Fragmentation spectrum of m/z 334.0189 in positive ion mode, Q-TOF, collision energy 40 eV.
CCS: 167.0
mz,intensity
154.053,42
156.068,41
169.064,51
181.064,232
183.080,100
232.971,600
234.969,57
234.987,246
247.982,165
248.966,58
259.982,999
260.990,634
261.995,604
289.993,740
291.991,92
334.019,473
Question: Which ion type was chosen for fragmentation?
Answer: [M+H]+
Question: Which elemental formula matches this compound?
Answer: C14H12BrN3O2
Question: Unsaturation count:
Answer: 10
Question: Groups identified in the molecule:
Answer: alcohol, nitrile, benzene ring, pyridine, pyrrolidine, aryl bromide
Question: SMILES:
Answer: N#Cc1cnc2c(Br)cccc2c1N1CC(O)C(O)C1
Question: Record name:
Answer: 8-bromo-4-(3,4-dihydroxypyrrolidin-1-yl)quinoline-3-carbonitrile
